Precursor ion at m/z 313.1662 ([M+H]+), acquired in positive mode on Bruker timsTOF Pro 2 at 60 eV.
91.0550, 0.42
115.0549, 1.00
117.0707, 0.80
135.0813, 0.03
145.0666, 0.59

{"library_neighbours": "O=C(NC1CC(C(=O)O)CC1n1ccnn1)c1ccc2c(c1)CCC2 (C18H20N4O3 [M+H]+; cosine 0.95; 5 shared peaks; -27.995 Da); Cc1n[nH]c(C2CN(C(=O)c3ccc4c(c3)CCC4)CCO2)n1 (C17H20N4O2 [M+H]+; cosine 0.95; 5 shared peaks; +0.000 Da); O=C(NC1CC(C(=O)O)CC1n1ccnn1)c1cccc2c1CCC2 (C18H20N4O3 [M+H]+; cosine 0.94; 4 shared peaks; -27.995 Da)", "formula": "C17H20N4O2", "precursor_ion": "C17H21N4O2+", "diagnostic_ions": "91.0550 = benzyl/tropylium", "smiles": "COC1CC(c2ncn[nH]2)N(C(=O)c2ccc3c(c2)CCC3)C1"}
